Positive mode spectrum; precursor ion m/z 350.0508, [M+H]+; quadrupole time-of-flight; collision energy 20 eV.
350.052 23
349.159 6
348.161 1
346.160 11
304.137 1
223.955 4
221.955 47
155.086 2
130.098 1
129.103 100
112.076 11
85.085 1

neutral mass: 349.0426
formula: C15H16BrN3O2
fragments: 221.955 C9H5BrNO+; 129.103 C6H13N2O+; 112.076 C6H10NO+
smiles: NC(=O)C1CCN(C(=O)c2c[nH]c3ccc(Br)cc23)CC1
